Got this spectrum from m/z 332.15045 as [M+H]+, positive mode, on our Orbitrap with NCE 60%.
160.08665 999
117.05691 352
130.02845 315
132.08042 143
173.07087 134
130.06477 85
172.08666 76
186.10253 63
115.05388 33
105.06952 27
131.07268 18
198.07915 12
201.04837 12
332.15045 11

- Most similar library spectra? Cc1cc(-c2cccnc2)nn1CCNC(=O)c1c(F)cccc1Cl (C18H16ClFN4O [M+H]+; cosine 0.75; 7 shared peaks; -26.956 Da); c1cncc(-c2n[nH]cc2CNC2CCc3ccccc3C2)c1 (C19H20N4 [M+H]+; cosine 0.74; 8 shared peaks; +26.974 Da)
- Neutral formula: C19H17N5O
- Main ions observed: 173.07087 C10H9N2O+; 160.08665 C9H10N3+; 132.08042 C9H10N+; 130.02845 C8H4NO+; 117.05691 C8H7N+
- Structure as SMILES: C(=O)(NCCn1nc(-c2ccncc2)cc1C)c1cccc(C#N)c1
